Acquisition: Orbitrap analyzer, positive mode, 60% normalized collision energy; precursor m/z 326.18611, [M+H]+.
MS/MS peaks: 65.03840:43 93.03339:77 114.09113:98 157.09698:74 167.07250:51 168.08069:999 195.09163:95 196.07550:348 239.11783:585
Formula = C19H23N3O2
Smiles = c1ccccc1N(C(=O)NCCN1CCOCC1)c1ccccc1
Name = 3-(2-morpholinoethyl)-1,1-diphenylurea
